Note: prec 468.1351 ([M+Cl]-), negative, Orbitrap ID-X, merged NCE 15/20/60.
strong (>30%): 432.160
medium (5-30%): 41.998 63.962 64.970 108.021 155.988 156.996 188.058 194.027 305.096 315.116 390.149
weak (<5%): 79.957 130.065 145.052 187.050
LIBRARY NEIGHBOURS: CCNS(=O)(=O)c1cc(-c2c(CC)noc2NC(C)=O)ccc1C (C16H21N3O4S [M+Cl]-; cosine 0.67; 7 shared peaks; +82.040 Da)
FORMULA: C21H27N3O5S
PRECURSOR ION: C21H27ClN3O5S-
GROUPS: amide; methoxy; sulfonamide; benzene ring
NAME: N-[4-(3-{[2-(CYCLOHEX-1-EN-1-YL)ETHYL]SULFAMOYL}-4-METHOXYPHENYL)-3-METHYL-1,2-OXAZOL-5-YL]ACETAMIDE
SMILES: COc1ccc(-c2c(C)noc2NC(C)=O)cc1S(=O)(=O)NCCC1=CCCCC1
